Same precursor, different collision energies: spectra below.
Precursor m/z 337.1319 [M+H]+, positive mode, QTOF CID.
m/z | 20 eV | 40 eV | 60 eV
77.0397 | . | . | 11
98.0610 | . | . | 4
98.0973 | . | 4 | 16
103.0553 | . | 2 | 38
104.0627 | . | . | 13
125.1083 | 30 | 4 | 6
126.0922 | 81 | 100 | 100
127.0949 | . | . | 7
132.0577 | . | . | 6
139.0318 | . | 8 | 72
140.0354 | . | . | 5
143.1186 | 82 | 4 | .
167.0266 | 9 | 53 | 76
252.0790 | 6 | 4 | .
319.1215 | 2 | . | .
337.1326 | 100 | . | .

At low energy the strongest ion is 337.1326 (C17H22ClN2O3+), but at high energy 126.0922 (C7H12NO+) outgrows it.
Formula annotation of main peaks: 167.0266 C9H8ClO+, 143.1186 C7H15N2O+, 139.0318 C8H8Cl+, 126.0922 C7H12NO+, 125.1083 C7H13N2+, 104.0627 C8H8+, 103.0553 C8H7+, 98.0973 C6H12N+
Elemental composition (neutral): C17H21ClN2O3
Output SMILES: CC(CN1CCCC1=O)NC(=O)Cc1cc(Cl)cc2c1OCC2
Molecule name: 2-(5-chloro-2,3-dihydro-1-benzofuran-7-yl)-N-[1-(2-oxopyrrolidin-1-yl)propan-2-yl]acetamide
